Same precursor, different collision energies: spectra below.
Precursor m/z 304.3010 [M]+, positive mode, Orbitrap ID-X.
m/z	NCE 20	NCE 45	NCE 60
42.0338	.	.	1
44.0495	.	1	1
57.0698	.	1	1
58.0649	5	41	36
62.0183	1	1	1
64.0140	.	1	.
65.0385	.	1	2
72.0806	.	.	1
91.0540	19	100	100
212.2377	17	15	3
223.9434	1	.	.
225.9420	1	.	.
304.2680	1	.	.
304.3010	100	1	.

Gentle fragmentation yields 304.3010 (C21H38N+) as the main ion, while stronger fragmentation makes 91.0540 (C7H7+) the main ion.
1. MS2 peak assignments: 212.2377 C14H30N+, 91.0540 C7H7+, 58.0649 C3H8N+
2. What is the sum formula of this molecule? C21H38N+
3. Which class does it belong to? Benzenoids > Benzene and substituted derivatives > Phenylmethylamines
4. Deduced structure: CCCCCCCCCCCC[N+](C)(C)Cc1ccccc1
5. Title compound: Benzododecinium
